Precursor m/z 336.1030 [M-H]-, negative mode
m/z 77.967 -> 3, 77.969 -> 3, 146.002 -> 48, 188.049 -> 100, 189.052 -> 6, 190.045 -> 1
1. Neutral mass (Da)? 337.1096
2. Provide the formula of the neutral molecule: C15H19N3O4S
3. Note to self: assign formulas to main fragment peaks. 188.049 C6H10N3O2S-, 146.002 C3H4N3O2S-
4. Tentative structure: CC(C)n1cnc(S(=O)(=O)NCc2ccc(CC(=O)O)cc2)c1
5. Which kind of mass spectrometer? Bruker timsTOF Pro 2
6. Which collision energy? 40 eV
7. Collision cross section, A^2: 170.4
